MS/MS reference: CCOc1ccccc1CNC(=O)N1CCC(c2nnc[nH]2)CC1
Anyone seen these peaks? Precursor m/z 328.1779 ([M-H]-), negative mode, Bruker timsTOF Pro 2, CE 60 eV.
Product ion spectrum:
151.099/100[C7H11N4-] 149.083/37[C7H9N4-] 94.042/20[C4H4N3-] 107.049/7[C7H7O-] 120.057/5[C6H6N3-]
